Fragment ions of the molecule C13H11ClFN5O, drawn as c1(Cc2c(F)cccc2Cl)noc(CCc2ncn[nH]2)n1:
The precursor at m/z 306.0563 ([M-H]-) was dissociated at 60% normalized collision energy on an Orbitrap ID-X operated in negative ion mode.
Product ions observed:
strong (above 30% of base peak):
93.0327 92.0249 41.9981
medium (5-30%):
121.0277 96.0197 94.0406 94.0168 82.0406
